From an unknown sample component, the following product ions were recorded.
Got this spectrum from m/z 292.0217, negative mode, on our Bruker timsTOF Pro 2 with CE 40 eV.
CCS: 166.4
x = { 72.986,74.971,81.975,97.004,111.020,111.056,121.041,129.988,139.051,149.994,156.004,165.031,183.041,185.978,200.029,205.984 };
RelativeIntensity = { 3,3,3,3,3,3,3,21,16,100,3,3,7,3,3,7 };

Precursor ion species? [M-H]-
What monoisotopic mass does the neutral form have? 293.0282
Elemental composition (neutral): C9H9F2N3O4S
Index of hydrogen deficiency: 6
Functional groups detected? carboxylic acid, amide
Please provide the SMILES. O=C(O)C1CCC(C(=O)Nc2nnc(C(F)F)s2)O1
